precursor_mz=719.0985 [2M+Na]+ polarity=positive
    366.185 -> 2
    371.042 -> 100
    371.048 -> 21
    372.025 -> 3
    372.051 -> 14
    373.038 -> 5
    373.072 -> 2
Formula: C14H12F4N2O2S
Precursor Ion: C28H24F8N4NaO4S2+
Instrument: Bruker timsTOF Pro 2
Collision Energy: 40 eV
Ccs: 248.9
